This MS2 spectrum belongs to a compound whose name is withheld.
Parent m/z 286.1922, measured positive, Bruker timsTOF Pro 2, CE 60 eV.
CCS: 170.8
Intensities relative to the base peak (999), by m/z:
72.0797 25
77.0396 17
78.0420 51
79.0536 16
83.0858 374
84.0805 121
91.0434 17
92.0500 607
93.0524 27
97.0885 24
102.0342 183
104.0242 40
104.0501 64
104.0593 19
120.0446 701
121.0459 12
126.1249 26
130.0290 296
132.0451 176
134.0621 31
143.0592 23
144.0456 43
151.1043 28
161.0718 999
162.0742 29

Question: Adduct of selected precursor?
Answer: [M+H]+
Question: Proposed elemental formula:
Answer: C17H23N3O
Question: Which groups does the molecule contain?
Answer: tertiary amine, benzene ring, pyrimidine
Question: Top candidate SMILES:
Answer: CC(C1CCC1)N(C)Cc1nc2ccccc2c(=O)n1C
